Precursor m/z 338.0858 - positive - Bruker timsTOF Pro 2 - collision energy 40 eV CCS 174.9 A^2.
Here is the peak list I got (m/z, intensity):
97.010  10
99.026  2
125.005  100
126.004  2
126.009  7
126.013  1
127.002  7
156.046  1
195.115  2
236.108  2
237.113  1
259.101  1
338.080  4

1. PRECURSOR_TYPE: [M+Na]+
2. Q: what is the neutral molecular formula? C14H21NO3S2
3. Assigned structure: Cc1cscc1C(=O)N(C)C1CCCCC1S(C)(=O)=O
